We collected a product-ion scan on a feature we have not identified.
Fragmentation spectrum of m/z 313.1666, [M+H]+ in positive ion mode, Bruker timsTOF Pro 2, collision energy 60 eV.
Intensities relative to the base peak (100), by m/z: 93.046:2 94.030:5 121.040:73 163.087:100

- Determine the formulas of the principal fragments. 163.087 C9H11N2O+, 121.040 C6H5N2O+
- The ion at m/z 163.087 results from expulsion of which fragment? C8H10N2O
- Anyone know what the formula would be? C17H20N4O2
- Total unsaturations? 10
- What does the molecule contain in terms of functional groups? amide, benzene ring, pyrazole
- Molecular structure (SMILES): c12c(C(=O)Nc3cc(C(N)=O)ccc3C)cnn1CCC(C)C2
